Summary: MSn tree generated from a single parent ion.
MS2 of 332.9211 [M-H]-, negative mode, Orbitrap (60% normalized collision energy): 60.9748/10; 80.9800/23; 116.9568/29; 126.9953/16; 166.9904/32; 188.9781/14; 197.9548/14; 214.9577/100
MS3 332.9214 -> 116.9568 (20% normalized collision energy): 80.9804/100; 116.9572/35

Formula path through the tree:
C12H7Cl2O3S2- -(C8H5ClO3S)-> C4H2ClS-
What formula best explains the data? C12H8Cl2O3S2. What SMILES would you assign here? c1cc(S(=O)(=O)CC(=O)c2ccc(Cl)s2)ccc1Cl.
